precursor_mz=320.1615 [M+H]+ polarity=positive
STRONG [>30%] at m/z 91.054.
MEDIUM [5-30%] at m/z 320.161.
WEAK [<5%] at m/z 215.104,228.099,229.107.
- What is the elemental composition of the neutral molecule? C17H17N7
- Identify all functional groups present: benzene ring, imidazole, pyrazole, pyrimidine
- Common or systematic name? 9-benzyl-8-(3,5-dimethyl-1H-pyrazol-1-yl)-9H-purin-6-ylamine
- SMILES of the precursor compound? Cc1cc(C)nn1-c1nc2c(N)ncnc2n1Cc1ccccc1
- Instrument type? Orbitrap ID-X
- Collision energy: NCE 45%
